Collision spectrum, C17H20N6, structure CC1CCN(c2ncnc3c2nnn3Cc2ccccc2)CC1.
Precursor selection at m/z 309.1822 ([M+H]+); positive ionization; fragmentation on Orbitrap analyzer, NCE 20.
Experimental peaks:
309.182 100 C17H21N6+
84.080 9 C5H10N+
195.149 6
